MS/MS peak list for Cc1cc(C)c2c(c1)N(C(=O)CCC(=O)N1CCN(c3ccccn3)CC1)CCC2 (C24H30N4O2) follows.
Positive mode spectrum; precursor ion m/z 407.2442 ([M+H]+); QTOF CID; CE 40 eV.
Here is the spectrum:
98.060 2
121.077 7
126.055 14
147.092 100
148.091 14
162.128 4
164.119 2
216.139 5
218.129 13
244.134 36
246.124 42
CCS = 191.8
